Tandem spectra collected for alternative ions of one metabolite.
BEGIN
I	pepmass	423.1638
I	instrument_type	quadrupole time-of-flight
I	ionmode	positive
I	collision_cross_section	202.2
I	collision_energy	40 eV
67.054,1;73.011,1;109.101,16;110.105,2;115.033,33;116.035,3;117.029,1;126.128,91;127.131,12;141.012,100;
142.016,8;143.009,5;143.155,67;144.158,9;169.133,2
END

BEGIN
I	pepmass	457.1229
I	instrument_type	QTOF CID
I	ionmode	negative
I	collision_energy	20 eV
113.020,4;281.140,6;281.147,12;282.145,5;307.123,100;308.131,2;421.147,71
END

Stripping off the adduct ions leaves 422.1565 from 423.1638 as [M+H]+, 422.1535 from 457.1229 as [M+Cl]-.
Q: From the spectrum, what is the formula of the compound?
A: C18H26N6O2S2
Q: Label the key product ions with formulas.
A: from the [M+Cl]- precursor, 421.147 C18H25N6O2S2-; 307.123 C14H19N4O2S-
Q: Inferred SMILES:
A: Cc1csc(NC(=O)NCC2CCCC(CNC(=O)Nc3nc(C)cs3)C2)n1
